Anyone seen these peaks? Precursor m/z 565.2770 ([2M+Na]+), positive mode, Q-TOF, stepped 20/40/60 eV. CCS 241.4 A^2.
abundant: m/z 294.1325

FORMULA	C14H17N5O
FRAGMENTS	294.1325 C14H17N5NaO+
RDBE	9
